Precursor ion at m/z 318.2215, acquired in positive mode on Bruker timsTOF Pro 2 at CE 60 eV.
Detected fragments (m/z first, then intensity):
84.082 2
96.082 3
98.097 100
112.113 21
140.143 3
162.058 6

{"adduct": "[M+H]+", "precursor_ion": "C15H32N3O2S+", "diagnostic_ions": "84.082 = tetrahydropyridinium (piperidine type)", "formula": "C15H31N3O2S", "smiles": "C1CCC(C)N(CCCNS(=O)(=O)CC2CCNCC2)C1"}
